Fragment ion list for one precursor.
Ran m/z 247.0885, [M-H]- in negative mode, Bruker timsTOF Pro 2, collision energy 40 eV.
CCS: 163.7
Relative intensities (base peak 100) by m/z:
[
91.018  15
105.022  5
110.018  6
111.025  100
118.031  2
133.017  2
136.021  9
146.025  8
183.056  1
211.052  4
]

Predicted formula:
C13H13FN2O2
Give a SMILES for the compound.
Cn1ccc(CNC(=O)c2ccc(O)cc2F)c1
